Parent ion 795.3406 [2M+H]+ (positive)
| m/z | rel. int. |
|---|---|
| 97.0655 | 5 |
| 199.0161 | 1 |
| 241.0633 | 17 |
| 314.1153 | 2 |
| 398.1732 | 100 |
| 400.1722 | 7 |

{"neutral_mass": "397.1656", "formula": "C20H28ClNO5", "fragments": "398.1732 C20H29ClNO5+; 241.0633 C12H14ClO3+; 97.0655 C6H9O+", "groups": "amide, benzene ring, morpholine, aryl chloride", "smiles": "CCCOc1c(Cl)cc(C(=O)N2CCOC3(CCCOC3)C2)cc1OCC", "instrument": "Bruker timsTOF Pro 2", "collision_energy": "40 eV", "ccs": "273.6"}
